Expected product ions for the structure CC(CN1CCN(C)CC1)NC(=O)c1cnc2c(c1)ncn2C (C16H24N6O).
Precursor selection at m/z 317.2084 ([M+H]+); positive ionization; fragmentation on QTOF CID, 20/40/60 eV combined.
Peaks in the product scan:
217.109 | 100 "C11H13N4O+"
160.052 | 96 "C8H6N3O+"
317.209 | 54 "C16H25N6O+"
132.056 | 50 "C7H6N3+"
105.045 | 4
91.030 | 4
141.139 | 3 "C8H17N2+"
101.108 | 3 "C5H13N2+"
